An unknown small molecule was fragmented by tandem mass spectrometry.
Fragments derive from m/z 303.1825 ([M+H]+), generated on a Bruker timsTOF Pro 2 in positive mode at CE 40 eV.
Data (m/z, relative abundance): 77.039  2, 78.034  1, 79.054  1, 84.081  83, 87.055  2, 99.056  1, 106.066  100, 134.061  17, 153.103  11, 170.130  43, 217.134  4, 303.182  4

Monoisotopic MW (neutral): 302.1743
Parent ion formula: C16H23N4O2+
Note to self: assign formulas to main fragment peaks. 170.130 C8H16N3O+, 106.066 C7H8N+, 84.081 C5H10N+
Chemical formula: C16H22N4O2
Calc. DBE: 8
Anyone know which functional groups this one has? amide; urea; pyridine; piperidine
Assigned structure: O=C(CCc1ccncc1)N1CCCC(N2CCNC2=O)C1
